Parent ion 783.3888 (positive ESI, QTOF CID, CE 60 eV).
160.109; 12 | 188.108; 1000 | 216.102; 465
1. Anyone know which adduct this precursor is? [2M+H]+
2. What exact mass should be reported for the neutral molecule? 391.1896
3. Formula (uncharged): C23H25N3O3
4. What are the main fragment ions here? 216.102 C13H14NO2+; 188.108 C12H14NO+
5. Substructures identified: amide, lactam, benzene ring
6. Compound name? N-(2-oxo-2,3,4,5-tetrahydro-1H-1-benzazepin-7-yl)-2-(2-oxopiperidin-1-yl)-2-phenylacetamide
7. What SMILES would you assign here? O=C1CCCc2cc(NC(=O)C(c3ccccc3)N3CCCCC3=O)ccc2N1
